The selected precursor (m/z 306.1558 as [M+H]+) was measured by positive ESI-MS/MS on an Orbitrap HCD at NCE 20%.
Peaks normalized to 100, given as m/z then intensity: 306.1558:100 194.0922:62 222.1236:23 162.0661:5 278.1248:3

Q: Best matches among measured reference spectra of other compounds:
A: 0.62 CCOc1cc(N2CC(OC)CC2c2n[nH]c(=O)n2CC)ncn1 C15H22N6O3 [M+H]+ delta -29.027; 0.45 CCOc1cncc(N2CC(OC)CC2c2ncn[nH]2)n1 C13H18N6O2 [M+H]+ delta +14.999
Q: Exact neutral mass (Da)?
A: 305.1488
Q: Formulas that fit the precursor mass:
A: C12H21F2N5S (-0.2 ppm), C14H27NO2S2 (+0.7 ppm), C14H19N5O3 (-0.9 ppm), C10H23F3N3O2P (+1.7 ppm); 11 CHNOPSFCl formulas within 5 ppm
Q: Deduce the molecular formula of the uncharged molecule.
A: C14H19N5O3
Q: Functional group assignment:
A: methoxy; pyrrolidine; pyrimidine
Q: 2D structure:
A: CCOc1cc(N2CC(OC)CC2c2nnc(C)o2)ncn1
